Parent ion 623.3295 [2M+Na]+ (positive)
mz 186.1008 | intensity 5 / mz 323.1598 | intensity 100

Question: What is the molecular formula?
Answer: C15H20N6O
Question: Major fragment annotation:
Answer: 323.1598 C15H20N6NaO+; 186.1008 C9H13N3Na+
Question: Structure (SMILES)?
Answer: n1c(NC(=O)N2CCN(c3ccccn3)CC2)cc(C)n1C
Question: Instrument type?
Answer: Bruker timsTOF Pro 2
Question: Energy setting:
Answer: 20 eV
Question: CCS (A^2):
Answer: 264.7
